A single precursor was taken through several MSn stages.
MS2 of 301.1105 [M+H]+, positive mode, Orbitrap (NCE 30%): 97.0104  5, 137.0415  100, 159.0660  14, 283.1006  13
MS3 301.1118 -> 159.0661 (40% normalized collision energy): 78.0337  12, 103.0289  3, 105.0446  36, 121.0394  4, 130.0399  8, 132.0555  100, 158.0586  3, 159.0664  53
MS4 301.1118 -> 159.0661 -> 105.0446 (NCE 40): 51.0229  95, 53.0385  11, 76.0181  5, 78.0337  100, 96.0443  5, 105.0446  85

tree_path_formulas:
C15H17N4OS+ -(C7H10OS)-> C8H7N4+ -(C2H2N2)-> C6H5N2+
formula: C15H16N4OS
smiles: CC(O)(CNc1ncnc2cnccc12)Cc1ccsc1
